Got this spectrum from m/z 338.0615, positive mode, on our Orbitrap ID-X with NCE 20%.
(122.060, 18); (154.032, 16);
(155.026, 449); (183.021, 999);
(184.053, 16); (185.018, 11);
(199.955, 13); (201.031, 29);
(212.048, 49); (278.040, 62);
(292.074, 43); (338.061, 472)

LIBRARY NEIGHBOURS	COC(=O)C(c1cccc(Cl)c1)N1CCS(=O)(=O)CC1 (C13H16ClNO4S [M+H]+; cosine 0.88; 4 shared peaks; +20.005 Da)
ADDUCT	[M+H]+
FORMULA	C16H16ClNO3S
CLASS	Organic acids and derivatives > Carboxylic acids and derivatives > Amino acids, peptides, and analogues
SMILES	COC(=O)C(c1ccccc1Cl)N1CCC2SC(=O)C=C2C1
NAME	clopidogrel thiolactone
